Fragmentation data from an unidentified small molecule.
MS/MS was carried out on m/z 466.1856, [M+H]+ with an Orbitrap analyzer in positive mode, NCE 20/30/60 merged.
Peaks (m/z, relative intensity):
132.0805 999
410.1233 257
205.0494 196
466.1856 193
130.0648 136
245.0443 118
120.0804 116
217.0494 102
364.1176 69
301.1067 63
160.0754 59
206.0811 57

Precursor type [M+H]+; M(neutral) = 466.1856 - 1.0073 = 465.1783 Da.
Filtering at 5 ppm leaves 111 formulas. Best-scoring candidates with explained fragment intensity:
C24H29F2NO4S -0.5 ppm, 100%
C26H27NO7 -0.9 ppm, 100%
C17H29FN5O7P -1.2 ppm, 97%
C17H29F2N7O2S2 -1.9 ppm, 100%
Rather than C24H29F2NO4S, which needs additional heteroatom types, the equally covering C26H27NO7 is selected (-0.9 ppm, RDBE 14).
Top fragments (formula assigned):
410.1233 C22H20NO7+, loss of C4H8
245.0443 C13H9O5+, loss of C13H19NO2
217.0494 C12H9O4+, loss of C14H19NO3
205.0494 C11H9O4+, loss of C15H19NO3
132.0805 C9H10N+, loss of C17H18O7
130.0648 C9H8N+, loss of C17H20O7
120.0804 C8H10N+, loss of C18H18O7; phenylalanine immonium
Substructure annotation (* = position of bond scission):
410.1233 *Cc1c(O*)cc(OCC(=O)NC(Cc2ccccc2)C(=O)O)c2c(C)cc(=O)oc12
120.0804 *NC(*)Cc1ccccc1
Identify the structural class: Organic acids and derivatives > Carboxylic acids and derivatives
Final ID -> Cc1cc(=O)oc2c3c(cc(OCC(=O)NC(Cc4ccccc4)C(=O)O)c12)OC(C)(C)CC3 | C26H27NO7
